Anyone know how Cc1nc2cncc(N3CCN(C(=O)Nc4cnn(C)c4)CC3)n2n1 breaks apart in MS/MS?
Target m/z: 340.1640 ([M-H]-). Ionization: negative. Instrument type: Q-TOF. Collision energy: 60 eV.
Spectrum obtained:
# large
120.044
# medium
107.034 [C4H3N4-] 121.051 [C5H5N4-] 133.050 [C6H5N4-] 147.055 148.062 160.063
# small
107.010 [C4HN3O-] 119.036
Collision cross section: 191.1
